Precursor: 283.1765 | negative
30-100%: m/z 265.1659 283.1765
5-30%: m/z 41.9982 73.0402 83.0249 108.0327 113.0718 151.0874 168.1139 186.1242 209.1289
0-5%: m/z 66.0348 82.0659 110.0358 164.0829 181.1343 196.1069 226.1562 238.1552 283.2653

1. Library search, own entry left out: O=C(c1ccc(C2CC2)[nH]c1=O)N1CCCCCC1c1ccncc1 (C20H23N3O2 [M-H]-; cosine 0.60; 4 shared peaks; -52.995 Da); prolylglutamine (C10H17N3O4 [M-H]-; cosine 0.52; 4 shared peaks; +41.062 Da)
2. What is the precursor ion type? [M-H]-
3. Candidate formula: C13H24N4O3
4. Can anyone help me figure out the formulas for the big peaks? 265.1659 C13H21N4O2-, 151.0874 C8H11N2O-, 41.9982 CNO-
5. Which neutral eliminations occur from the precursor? H2O (water) to 265.1659
6. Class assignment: Organic acids and derivatives > Carboxylic acids and derivatives > Amino acids, peptides, and analogues
7. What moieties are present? amide, secondary amine, pyrrolidine
8. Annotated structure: CC(C)CC(NC(=O)C1CCCN1)C(=O)NCC(N)=O
9. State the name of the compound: Melanostatin
10. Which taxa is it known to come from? Streptomyces clavifer
11. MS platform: Orbitrap ID-X, MSn scans merged into one pseudo-MS2
12. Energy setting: stepped or merged NCE 20/30/40/60
